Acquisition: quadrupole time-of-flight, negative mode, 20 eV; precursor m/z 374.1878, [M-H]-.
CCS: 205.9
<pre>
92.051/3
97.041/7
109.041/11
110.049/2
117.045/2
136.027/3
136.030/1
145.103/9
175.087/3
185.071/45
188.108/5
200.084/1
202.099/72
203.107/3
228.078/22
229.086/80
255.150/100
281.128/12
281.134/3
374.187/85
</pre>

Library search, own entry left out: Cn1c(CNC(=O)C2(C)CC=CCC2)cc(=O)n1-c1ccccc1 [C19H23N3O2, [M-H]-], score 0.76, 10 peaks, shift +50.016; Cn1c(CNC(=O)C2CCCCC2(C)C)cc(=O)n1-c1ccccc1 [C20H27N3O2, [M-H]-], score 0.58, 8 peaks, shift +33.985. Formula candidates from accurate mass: C23H25N3O2 (+1.1 ppm), C18H28F3N3S (-1.4 ppm), C16H30FN5S2 (+6.4 ppm), C13H28F3N5O2S (+9.3 ppm), C15H32F2NO5P (-9.4 ppm); 61 CHNOPSFCl formulas within 10 ppm. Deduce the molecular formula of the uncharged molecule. C23H25N3O2. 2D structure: Cc1ccc(C(C(=O)NCc2cc(=O)n(-c3ccccc3)n2C)C2CC2)cc1.
